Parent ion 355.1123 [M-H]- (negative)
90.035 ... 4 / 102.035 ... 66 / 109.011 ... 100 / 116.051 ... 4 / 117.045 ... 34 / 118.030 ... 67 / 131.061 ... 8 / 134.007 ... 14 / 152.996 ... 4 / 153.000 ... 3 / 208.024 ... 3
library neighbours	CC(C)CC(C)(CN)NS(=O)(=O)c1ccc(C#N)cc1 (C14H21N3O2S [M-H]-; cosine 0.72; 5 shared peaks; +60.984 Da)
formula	C19H20N2O3S
smiles	COCC(C)(O)CNC(=O)c1ccccc1Sc1ccccc1C#N
instrument	Bruker timsTOF Pro 2
collision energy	60 eV
ccs	190.4
